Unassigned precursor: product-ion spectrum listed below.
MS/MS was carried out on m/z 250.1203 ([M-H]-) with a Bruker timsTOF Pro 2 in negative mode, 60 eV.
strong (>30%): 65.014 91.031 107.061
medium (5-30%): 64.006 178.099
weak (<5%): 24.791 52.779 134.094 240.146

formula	C12H17N3O3
smiles	CCN(CCC(=O)O)C(=O)c1cc(C2CC2)[nH]n1
